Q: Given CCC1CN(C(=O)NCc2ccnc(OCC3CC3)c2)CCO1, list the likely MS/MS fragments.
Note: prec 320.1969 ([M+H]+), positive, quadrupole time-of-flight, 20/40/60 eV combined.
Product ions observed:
116.108|34% [C6H14NO+]
133.040|7% [C7H5N2O+]
142.087|2% [C7H12NO2+]
151.051|32% [C7H7N2O2+]
205.098|4% [C11H13N2O2+]
266.151|100% [C13H20N3O3+]
320.198|23% [C17H26N3O3+]
Collision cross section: 184.1
